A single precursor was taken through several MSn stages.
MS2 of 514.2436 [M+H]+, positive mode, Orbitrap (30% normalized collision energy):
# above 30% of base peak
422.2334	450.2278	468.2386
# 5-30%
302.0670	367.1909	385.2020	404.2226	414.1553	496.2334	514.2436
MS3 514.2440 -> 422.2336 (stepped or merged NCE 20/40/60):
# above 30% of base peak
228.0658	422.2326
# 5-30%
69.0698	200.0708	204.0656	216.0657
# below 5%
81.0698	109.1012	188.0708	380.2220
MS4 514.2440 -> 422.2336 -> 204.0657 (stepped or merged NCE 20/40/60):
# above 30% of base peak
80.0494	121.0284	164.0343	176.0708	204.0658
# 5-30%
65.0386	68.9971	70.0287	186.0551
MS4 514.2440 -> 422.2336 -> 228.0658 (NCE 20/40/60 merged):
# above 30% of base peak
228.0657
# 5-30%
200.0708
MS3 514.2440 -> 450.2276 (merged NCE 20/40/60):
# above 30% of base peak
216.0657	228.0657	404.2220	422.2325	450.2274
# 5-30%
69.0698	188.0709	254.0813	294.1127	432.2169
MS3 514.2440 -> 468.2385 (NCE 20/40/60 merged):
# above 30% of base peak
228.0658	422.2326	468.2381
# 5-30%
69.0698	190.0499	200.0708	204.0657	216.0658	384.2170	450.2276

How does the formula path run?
C28H36NO8+ -(C2H4O4)-> C26H32NO4+
C28H36NO8+ -(CH4O3)-> C27H32NO5+
C28H36NO8+ -(CH2O2)-> C27H34NO6+
{"formula": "C28H35NO8", "class": "Organic acids and derivatives > Carboxylic acids and derivatives > Amino acids, peptides, and analogues", "smiles": "CC(C)=CCCC1(C)Oc2cc3c(c4c2C2C(O4)C(C)(O)CCC21)CN(C(CCC(=O)O)C(=O)O)C3=O"}
